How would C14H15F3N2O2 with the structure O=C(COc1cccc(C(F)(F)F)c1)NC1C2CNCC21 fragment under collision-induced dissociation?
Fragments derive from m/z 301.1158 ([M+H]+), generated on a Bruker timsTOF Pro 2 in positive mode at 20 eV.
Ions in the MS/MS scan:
strong (>30%): 272.0899 [C13H13F3NO2+]
medium (5-30%): 82.0658 [C5H8N+] 175.0376 [C8H6F3O+] 244.0953 [C12H13F3NO+]
weak (<5%): 301.1151 [C14H16F3N2O2+]
Ion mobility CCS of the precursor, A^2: 179.0
